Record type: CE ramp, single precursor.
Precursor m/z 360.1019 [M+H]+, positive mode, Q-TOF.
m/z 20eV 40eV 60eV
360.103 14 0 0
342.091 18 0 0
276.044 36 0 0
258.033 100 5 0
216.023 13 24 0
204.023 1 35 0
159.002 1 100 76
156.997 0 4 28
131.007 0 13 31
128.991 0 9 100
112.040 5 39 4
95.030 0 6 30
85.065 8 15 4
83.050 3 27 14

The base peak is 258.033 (C11H10ClFNO3+) when the collision energy is low and 128.991 (C6H3ClF+) when it is high.
1. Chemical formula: C16H19ClFNO5
2. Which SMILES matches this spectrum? O=C(O)CCN(C(=O)COc1ccc(F)c(Cl)c1)C1CCOCC1
